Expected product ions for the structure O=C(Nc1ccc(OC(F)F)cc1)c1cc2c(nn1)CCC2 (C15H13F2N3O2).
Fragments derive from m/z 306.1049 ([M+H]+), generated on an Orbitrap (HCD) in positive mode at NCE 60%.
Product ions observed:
288.0945 12 C15H12F2N3O+
238.0976 11 C14H12N3O+
232.0569 10
220.0569 7
193.0886 6
165.0667 7
158.0410 17 C7H6F2NO+
121.0758 12 C7H9N2+
119.0602 35 C7H7N2+
110.0598 4 C6H8NO+
108.0442 26 C6H6NO+
94.0649 7 C6H8N+
92.0492 100 C6H6N+
91.0540 26
81.0571 6 C5H7N+
65.0384 28 C5H5+
